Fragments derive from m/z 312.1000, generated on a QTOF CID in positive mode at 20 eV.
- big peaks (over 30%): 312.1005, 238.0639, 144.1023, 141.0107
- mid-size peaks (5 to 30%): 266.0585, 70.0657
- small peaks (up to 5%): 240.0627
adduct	[M+H]+
neutral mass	311.0924
candidate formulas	C15H18ClNO4 (+0.9 ppm), C11H16F3N3O2S (+3.8 ppm), C8H14F5N3O4 (+7.3 ppm), C15H19Cl2N3 (-9.3 ppm); 50 CHNOPSFCl formulas within 10 ppm
formula	C15H18ClNO4
fragments	266.0585 C13H13ClNO3+; 238.0639 C12H13ClNO2+; 144.1023 C7H14NO2+; 141.0107 C7H6ClO+; 70.0657 C4H8N+
diagnostic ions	70.0657 = pyrrolinium (proline/pyrrolidine immonium)
name	ethyl (2R)-1-[2-(2-chloro-4-hydroxyphenyl)acetyl]pyrrolidine-2-carboxylate
smiles	C1(C(=O)OCC)CCCN1C(=O)Cc1ccc(O)cc1Cl
